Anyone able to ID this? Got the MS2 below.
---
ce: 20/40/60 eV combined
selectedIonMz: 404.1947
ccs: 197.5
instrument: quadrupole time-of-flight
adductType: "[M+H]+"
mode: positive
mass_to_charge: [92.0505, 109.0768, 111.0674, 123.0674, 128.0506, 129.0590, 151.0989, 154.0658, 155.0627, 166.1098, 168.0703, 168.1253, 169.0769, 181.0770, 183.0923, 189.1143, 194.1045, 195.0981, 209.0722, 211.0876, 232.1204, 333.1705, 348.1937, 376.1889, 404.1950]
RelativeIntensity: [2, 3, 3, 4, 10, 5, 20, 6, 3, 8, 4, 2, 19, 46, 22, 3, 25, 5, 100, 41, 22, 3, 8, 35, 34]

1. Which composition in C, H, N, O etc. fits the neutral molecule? C20H21N9O
2. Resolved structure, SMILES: Cc1c(C(=O)N2CCC(c3nnc(N)[nH]3)CC2)nnn1-c1cccc2cccnc12
